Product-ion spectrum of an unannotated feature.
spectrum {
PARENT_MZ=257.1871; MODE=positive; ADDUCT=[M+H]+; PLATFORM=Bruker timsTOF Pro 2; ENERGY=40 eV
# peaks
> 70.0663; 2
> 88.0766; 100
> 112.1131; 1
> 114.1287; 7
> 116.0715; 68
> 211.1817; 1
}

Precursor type [M+H]+; M(neutral) = 257.1871 - 1.0073 = 256.1798 Da.
Candidate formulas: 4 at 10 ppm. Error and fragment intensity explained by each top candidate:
C13H24N2O3 +4.4 ppm, 100%
C11H21FN6 -5.3 ppm, 6%
C8H22F2N6O -9.7 ppm, 60%
Unlike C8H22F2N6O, C13H24N2O3 can explain m/z 116.0715, namely as C5H10NO2+.
Preferred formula C13H24N2O3 -- +4.4 ppm, RDBE 3, strongest fragment support.
Major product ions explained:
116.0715 C5H10NO2+, loss of C8H15NO
114.1287 C7H16N+, loss of C6H9NO3
88.0766 C4H10NO+, loss of C9H15NO2
Fragments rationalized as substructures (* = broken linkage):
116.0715 *CN(C)C(C)C(=O)O
114.1287 *N1C(C)CCCC1C
88.0766 *C(=O)C(C)N(*)C
Correct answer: CC(C(=O)O)N(C)CC(=O)N1C(C)CCCC1C with formula C13H24N2O3
